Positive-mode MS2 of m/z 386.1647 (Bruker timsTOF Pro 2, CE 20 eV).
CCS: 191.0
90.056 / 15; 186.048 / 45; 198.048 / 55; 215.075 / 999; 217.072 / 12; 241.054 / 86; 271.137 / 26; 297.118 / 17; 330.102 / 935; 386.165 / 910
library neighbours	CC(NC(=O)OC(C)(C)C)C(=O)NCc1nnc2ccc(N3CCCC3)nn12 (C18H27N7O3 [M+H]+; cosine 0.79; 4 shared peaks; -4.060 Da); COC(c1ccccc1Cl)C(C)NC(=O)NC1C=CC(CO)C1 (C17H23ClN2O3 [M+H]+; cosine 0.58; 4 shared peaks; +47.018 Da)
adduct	[M+H]+
neutral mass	385.1568
formula	C18H25ClFN3O3
fragments	330.102 C14H18ClFN3O3+, 241.054 C11H11ClFN2O+, 215.075 C10H13ClFN2+, 198.048 C10H10ClFN+, 186.048 C9H10ClFN+
neutral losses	C4H8 (butene) to 330.102
smiles	CC(C)(C)N1CCC(NC(=O)NCCC(=O)O)C1c1ccc(Cl)c(F)c1
name	3-({[1-tert-butyl-2-(4-chloro-3-fluorophenyl)pyrrolidin-3-yl]carbamoyl}amino)propanoic acid
